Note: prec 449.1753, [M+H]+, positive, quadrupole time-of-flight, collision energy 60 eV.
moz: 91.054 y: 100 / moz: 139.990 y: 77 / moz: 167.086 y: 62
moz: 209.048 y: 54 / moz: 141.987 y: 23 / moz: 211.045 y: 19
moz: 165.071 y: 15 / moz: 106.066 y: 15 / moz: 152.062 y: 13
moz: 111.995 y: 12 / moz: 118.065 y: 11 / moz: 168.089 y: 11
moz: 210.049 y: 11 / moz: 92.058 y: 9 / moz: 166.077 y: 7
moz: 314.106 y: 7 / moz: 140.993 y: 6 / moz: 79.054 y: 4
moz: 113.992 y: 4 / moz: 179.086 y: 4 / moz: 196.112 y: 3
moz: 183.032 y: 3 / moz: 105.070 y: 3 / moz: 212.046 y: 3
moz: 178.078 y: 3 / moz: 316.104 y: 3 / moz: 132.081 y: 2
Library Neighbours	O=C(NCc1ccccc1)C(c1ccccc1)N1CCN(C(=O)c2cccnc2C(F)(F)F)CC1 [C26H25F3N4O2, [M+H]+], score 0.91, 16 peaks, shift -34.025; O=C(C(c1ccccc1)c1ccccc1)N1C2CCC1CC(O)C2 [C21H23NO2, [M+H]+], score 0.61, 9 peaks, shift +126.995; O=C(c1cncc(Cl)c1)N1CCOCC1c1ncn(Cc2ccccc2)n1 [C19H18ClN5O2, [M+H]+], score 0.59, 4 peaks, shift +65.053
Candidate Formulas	C16H29F4N4O2PS (-1.1 ppm), C25H25ClN4O2 (+3.2 ppm), C21H31Cl2FN2O3 (-3.5 ppm); 234 CHNOPSFCl formulas within 10 ppm
Formula	C25H25ClN4O2
Fragments	209.048 C10H10ClN2O+, 139.990 C6H3ClNO+, 111.995 C5H3ClN+, 106.066 C7H8N+, 91.054 C7H7+
Rdbe	15
Smiles	O=C(NCc1ccccc1)C(c1ccccc1)N1CCN(C(=O)c2ccncc2Cl)CC1
